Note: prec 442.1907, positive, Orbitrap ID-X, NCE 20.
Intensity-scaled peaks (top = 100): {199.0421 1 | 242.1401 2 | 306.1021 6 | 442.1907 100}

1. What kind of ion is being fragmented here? [M+H]+
2. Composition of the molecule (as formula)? C22H27N5O3S
3. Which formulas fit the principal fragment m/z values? 306.1021 C13H16N5O2S+
4. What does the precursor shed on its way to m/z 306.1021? C9H12O
5. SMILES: COc1cc(C)c(S(=O)(=O)N2CCC(c3nnc4ccc(C5CC5)nn34)CC2)cc1C
